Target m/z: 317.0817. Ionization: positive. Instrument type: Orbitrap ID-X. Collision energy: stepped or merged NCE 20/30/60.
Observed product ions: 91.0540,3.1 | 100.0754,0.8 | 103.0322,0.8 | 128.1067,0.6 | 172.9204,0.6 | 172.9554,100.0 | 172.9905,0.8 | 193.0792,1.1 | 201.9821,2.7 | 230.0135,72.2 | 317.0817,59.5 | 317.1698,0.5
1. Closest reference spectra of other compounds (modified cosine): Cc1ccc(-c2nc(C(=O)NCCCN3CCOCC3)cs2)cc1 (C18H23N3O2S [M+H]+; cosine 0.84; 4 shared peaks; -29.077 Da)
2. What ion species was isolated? [M+H]+
3. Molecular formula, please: C14H18Cl2N2O2
4. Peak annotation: 230.0135 C10H10Cl2NO+, 172.9554 C7H3Cl2O+
5. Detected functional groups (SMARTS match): amide, tertiary amine, benzene ring, morpholine, aryl chloride
6. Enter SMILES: O=C(NCCCN1CCOCC1)c1cc(Cl)ccc1Cl
